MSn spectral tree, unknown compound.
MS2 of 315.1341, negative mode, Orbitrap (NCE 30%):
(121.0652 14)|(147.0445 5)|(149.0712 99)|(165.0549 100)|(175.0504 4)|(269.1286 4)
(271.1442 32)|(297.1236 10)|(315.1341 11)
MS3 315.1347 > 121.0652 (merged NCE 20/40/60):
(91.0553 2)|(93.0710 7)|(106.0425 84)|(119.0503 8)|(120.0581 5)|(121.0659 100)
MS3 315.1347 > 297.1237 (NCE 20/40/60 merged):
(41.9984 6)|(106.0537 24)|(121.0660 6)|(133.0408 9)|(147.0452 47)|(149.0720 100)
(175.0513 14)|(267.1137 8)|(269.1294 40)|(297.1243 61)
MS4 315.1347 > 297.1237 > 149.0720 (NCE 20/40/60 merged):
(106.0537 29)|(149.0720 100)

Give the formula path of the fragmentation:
C17H19N2O4- -(C9H10N2O3)-> C8H9O-
C17H19N2O4- -(H2O)-> C17H17N2O3- -(C9H8O2)-> C8H9N2O-
{"adduct": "[M-H]-", "formula": "C17H20N2O4", "smiles": "CC(=O)Nc1ccc(NC(=O)C2CC(C)=CCC2C(=O)O)cc1"}
